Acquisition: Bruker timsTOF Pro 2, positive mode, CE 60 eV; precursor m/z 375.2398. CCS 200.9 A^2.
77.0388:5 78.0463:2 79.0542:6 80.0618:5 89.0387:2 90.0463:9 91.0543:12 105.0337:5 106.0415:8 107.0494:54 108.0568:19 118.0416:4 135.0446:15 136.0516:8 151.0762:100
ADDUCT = [M+H]+
CANDIDATE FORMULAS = C20H30N4O3 (+2.0 ppm), C19H35ClN2O3 (-2.9 ppm), C14H32F2N4O5 (-4.1 ppm), C20H33ClF2N2 (+6.7 ppm); 32 CHNOPSFCl formulas within 10 ppm
FORMULA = C20H30N4O3
PRECURSOR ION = C20H31N4O3+
FRAGMENTS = 151.0762 C9H11O2+, 135.0446 C8H7O2+, 108.0568 C5H6N3+, 107.0494 C7H7O+, 91.0543 C7H7+
DIAGNOSTIC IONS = 107.0494 = hydroxybenzyl, 91.0543 = benzyl/tropylium, 77.0388 = phenyl
NAME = 1-[(5-tert-butyl-1,2,4-oxadiazol-3-yl)methyl]-4-[(3,4-dimethoxyphenyl)methyl]piperazine
SMILES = COc1ccc(CN2CCN(Cc3noc(C(C)(C)C)n3)CC2)cc1OC
